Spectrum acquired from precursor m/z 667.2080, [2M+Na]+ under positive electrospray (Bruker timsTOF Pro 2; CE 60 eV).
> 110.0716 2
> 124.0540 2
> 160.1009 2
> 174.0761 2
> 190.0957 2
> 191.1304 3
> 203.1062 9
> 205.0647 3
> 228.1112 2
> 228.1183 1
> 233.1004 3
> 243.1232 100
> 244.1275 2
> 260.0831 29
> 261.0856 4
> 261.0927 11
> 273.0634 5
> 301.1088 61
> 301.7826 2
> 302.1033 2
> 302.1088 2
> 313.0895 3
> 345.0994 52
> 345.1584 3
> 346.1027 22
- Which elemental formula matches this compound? C14H18N4O3S
- Fragment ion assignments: 345.0994 C14H18N4NaO3S+
- In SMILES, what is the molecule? CC(C)c1cc(C(=O)NCCc2nc(C(=O)O)cs2)nn1C
